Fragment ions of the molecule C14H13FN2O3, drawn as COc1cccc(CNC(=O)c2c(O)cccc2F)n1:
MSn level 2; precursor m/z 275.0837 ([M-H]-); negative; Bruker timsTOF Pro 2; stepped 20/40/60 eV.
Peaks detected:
* (91.016, 18)
* (91.019, 52) C6H3O-
* (111.024, 100)
* (255.075, 17) C14H11N2O3-
* (275.087, 28)
Collision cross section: 175.0
